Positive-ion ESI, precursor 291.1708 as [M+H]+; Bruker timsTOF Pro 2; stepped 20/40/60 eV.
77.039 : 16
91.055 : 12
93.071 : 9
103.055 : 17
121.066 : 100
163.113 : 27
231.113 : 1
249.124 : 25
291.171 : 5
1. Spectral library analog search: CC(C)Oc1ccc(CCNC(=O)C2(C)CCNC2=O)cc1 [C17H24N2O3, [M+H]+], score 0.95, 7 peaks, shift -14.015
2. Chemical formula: C16H22N2O3
3. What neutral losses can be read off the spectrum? C3H6 (propene) to 249.124
4. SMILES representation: CC(C)Oc1ccc(CCNC(=O)C2CCNC2=O)cc1
